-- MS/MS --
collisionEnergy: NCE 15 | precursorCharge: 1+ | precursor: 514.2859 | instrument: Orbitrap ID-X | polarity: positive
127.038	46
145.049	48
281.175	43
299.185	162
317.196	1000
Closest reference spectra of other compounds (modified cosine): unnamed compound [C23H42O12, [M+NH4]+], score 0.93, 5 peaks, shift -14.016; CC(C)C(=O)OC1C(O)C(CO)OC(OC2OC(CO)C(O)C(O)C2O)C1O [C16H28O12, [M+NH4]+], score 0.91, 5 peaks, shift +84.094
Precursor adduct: [M+NH4]+
Empirical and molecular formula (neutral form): C22H40O12
Q: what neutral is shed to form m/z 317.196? C6H15NO6
Ring/double-bond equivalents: 3
To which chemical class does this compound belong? Saccharolipids
Candidate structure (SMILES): CC(C)CCCCCCC(=O)OCC1OC(OC2OC(CO)C(O)C(O)C2O)C(O)C(O)C1O
